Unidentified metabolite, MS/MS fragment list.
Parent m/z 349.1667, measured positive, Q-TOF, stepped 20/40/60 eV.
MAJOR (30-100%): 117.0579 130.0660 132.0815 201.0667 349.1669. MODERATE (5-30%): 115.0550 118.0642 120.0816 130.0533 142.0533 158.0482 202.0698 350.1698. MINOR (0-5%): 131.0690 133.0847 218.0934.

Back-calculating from [M+H]+, 349.1667 - 1.0073 yields a neutral mass of 348.1594 Da.
Mass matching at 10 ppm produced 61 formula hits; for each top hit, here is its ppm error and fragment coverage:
C17H21FN4O3 -1.0 ppm, 90%
C20H20N4O2 +2.3 ppm, 90%
C10H18F2N10O2 +3.4 ppm, 90%
Candidate C20H20N4O2 preferred (+2.3 ppm, RDBE 13); candidates such as C17H21FN4O3 achieve the same coverage only with more heteroatom kinds.
So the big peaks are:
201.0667 C11H9N2O2+, loss of C9H12N2
158.0482 C9H6N2O+, loss of C11H15N2O
142.0533 C9H6N2+, loss of C11H15N2O2
132.0815 C9H10N+, loss of C11H11N3O2
130.0660 C9H8N+, loss of C11H13N3O2
130.0533 C8H6N2+, loss of C12H15N2O2
120.0816 C8H10N+, loss of C12H11N3O2
117.0579 C8H7N+, loss of C12H14N3O2
115.0550 C9H7+, loss of C11H14N4O2
Parts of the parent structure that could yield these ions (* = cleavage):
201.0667 *C(=O)c1ccn(-c2ccc(OC)cc2)n1
158.0482 *Oc1ccc(-n2ccc(*)n2)cc1
142.0533 *c1ccc(-n2ccc(*)n2)cc1
132.0815 *CC1CC1c1cccnc1
Result: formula C20H20N4O2, SMILES COc1ccc(-n2ccc(C(=O)NCC3CC3c3cccnc3)n2)cc1
